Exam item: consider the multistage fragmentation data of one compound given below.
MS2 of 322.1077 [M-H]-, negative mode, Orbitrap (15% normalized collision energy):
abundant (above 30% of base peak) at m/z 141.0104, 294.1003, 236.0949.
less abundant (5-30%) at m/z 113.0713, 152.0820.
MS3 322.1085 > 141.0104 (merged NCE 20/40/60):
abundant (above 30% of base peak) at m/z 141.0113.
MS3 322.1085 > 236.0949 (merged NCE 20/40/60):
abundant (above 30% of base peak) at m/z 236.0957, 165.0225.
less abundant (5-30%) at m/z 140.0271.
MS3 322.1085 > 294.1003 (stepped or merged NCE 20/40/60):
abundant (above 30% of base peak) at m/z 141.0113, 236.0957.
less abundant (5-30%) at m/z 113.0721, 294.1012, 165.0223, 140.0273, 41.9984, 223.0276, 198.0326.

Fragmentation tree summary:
C14H17ClN5O2- -(C7H11N5O)-> C7H6ClO-
C14H17ClN5O2- -(CH7ClO2)-> C13H10N5-
C14H17ClN5O2- -(N2)-> C14H17ClN3O2-
FORMULA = C14H18ClN5O2
SMILES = C(C)CCn1nnc(NC(=O)COc2ccc(Cl)cc2C)n1
